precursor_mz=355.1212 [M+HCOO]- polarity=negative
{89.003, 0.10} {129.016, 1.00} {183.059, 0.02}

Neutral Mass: 310.1241
Formula: C14H16F2N4O2
Precursor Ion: C15H17F2N4O4-
Fragments: 129.016 C6H3F2O-, 89.003 C6HO-
Rdbe: 8
Smiles: C(NC(=O)NCCOc1ccc(F)c(F)c1)c1cnn(C)c1
Instrument: Bruker timsTOF Pro 2
Collision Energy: stepped 20/40/60 eV
Ccs: 184.6
